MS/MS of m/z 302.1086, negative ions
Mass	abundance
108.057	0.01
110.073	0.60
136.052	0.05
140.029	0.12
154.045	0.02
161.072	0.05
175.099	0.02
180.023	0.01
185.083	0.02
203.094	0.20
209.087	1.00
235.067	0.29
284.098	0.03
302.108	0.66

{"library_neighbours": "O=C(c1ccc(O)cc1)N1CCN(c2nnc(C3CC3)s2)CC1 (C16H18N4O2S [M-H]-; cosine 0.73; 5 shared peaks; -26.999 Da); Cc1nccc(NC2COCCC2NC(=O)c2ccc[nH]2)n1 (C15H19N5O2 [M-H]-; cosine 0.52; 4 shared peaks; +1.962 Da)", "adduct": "[M-H]-", "neutral_mass": "303.1154", "formula": "C14H17N5OS", "smiles": "O=C(NC1(CNc2nc(C3CC3)ns2)CC1)c1ccc[nH]1", "instrument": "Bruker timsTOF Pro 2", "collision_energy": "20/40/60 eV combined", "ccs": "176.5"}
